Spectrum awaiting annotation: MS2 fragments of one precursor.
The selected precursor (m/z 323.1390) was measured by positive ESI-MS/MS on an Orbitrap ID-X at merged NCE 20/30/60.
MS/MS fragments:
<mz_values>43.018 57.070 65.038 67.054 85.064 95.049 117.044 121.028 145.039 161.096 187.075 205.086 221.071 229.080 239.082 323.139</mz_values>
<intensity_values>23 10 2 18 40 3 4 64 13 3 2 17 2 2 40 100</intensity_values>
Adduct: [M+H]+
Formula: C19H18N2O3
Smiles: c1ccc(C#N)c(NC(=O)c2ccc(OCC3CCCO3)cc2)c1
Name: N-(2-cyanophenyl)-4-(tetrahydro-2-furanylmethoxy)benzamide
